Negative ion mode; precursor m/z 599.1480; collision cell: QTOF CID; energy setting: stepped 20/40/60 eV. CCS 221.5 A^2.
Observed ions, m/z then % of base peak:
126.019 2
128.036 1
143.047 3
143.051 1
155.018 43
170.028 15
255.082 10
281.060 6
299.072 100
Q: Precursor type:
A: [2M-H]-
Q: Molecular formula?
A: C12H16N2O5S
Q: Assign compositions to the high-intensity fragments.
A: 281.060 C12H13N2O4S-, 170.028 C7H8NO2S-, 155.018 C7H7O2S-, 143.047 C5H7N2O3-
Q: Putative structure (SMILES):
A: Cc1ccc(S(=O)(=O)NC(CCC(N)=O)C(=O)O)cc1
